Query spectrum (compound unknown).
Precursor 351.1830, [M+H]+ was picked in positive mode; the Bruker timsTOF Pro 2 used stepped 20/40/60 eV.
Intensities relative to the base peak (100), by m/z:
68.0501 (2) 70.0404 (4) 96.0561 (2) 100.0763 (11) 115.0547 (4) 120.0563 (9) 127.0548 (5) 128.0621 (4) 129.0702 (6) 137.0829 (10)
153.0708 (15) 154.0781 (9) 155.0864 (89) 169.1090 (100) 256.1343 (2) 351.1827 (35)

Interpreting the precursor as [M+H]+ gives M = 351.1830 - 1.0073, i.e. 350.1757 Da.
A 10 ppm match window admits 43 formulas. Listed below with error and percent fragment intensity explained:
C17H23FN4O3 +0.9 ppm, 100%
C20H22N4O2 +4.1 ppm, 100%
C17H26N4O2S -5.5 ppm, 100%
C13H19FN10O +8.5 ppm, 100%
Parsimony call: C20H22N4O2 (+4.1 ppm, RDBE 12) beats C17H23FN4O3, which covers the fragments equally but needs more heteroatom kinds.
The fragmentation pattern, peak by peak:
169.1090 C7H13N4O+, loss of C13H10O
155.0864 C12H11+, loss of C8H12N4O2
153.0708 C12H9+, loss of C8H14N4O2
137.0829 C6H9N4+, loss of C14H14O2
100.0763 C5H10NO+, loss of C15H13N3O
Which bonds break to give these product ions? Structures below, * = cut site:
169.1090 *N1CC(OC)CC1c1ncn[nH]1
155.0864 *C(C)c1ccc2ccccc2c1
153.0708 *C(C)c1ccc2ccccc2c1
137.0829 *C1CC(c2ncn[nH]2)N(*)C1
Best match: COC1CC(c2ncn[nH]2)N(C(=O)C(C)c2ccc3ccccc3c2)C1 [C20H22N4O2]
